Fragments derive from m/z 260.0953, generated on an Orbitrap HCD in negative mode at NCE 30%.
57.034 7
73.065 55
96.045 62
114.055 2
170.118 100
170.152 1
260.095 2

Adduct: [M-H]-
Formula: C11H19NO4S
Fragments: 170.118 C9H16NO2-; 96.045 C5H6NO-; 73.065 C4H9O-; 57.034 C3H5O-
Class: Carboxylic acids and derivatives
Smiles: CC(C)(C)OC(=O)N1CSC(C)(C)C1C(=O)O
